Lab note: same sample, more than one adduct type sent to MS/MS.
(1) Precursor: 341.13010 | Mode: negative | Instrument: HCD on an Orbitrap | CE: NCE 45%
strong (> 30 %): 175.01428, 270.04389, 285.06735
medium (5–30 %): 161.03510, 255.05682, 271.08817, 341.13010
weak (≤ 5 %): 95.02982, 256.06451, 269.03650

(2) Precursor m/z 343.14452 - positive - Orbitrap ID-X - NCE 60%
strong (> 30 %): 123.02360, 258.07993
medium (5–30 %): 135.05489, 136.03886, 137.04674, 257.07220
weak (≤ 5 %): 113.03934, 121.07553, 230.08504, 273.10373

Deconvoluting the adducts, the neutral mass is 342.1374 from 341.13010 as [M-H]-, 342.1372 from 343.14452 as [M+H]+.
Which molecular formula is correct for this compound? C19H19FN2O3
Determine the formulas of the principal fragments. from the [M-H]- precursor, 269.03650 C14H6FN2O3-; 161.03510 C8H5N2O2-; 95.02982 C6H4F-
Candidate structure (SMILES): CN1C(=O)C(C)(C)COc2cc(NC(=O)c3cccc(F)c3)ccc21
